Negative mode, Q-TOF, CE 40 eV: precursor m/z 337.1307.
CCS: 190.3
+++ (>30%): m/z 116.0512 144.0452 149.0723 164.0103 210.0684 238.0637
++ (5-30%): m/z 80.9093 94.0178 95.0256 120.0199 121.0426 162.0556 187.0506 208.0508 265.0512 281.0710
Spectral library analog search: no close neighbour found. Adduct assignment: [M-H]-. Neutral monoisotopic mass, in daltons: 338.1379. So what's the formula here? C18H18N4O3. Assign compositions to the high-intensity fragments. 238.0637 C13H8N3O2-, 210.0684 C12H8N3O-, 208.0508 C12H6N3O-, 187.0506 C10H7N2O2-, 149.0723 C8H9N2O-, 144.0452 C9H6NO-, 116.0512 C8H6N-, 95.0256 C4H3N2O-. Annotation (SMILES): n1cc(C(=O)N2c3ccccc3CC2C(N)=O)ncc1OCC1CC1.
